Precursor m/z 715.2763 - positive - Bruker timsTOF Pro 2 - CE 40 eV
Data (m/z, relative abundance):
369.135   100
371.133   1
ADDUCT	[2M+Na]+
NEUTRAL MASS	346.1441
FORMULA	C17H19FN4O3
RDBE	10
